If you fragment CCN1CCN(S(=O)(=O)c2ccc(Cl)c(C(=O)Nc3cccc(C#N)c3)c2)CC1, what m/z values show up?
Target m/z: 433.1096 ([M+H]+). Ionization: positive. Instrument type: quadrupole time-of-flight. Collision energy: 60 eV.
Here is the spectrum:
moz 70.0655 y 6 annotation C4H8N+, moz 71.0729 y 5 annotation C4H9N+, moz 72.0810 y 100 annotation C4H10N+, moz 84.0809 y 3 annotation C5H10N+, moz 99.0921 y 35 annotation C5H11N2+, moz 113.1076 y 3 annotation C6H13N2+
CCS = 191.6
